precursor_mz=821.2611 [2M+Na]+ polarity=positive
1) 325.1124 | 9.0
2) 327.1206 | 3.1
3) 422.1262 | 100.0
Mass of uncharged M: 399.1365
Assigned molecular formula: C19H21N5O3S
Rings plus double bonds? 12
Instrument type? Bruker timsTOF Pro 2
Which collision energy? 40 eV
CCS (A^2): 273.1
